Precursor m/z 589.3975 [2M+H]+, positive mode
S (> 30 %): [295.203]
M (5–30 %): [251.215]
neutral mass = 294.1943
formula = C16H26N2O3
fragments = 295.203 C16H27N2O3+
groups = carboxylic acid, amide, primary amine
smiles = C(N)C1CCC(CNC(=O)C2(C(=O)O)CC=CCC2)CC1
instrument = Bruker timsTOF Pro 2
collision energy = 20 eV
ccs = 235.3
